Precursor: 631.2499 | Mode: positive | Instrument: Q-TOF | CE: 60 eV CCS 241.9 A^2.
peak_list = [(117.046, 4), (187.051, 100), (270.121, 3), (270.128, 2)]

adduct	[2M+H]+
neutral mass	315.1219
formula	C16H17N3O4
fragments	187.051 C10H7N2O2+; 117.046 C7H5N2+
smiles	Cc1nc(-c2cccc(C(=O)N3CCCCC3C(=O)O)c2)no1
